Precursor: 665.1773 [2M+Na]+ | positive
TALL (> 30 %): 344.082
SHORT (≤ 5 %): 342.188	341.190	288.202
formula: C15H13F2N3O3
instrument: Bruker timsTOF Pro 2
collision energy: 20 eV
ccs: 258.4
